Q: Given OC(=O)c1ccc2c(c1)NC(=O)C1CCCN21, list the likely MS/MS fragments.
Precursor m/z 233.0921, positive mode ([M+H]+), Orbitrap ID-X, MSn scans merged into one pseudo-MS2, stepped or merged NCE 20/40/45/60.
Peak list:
89.0384 = 14 | 90.0463 = 11 | 116.0494 = 14 C8H6N+ | 117.0572 = 15 C8H7N+ | 129.0446 = 8 C8H5N2+ | 142.0524 = 7 C9H6N2+ | 143.0603 = 46 C9H7N2+ | 144.0681 = 24 C9H8N2+ | 172.0631 = 23 C10H8N2O+ | 200.0579 = 15 C11H8N2O2+ | 218.0686 = 99 C11H10N2O3+ | 233.0919 = 100 C12H13N2O3+
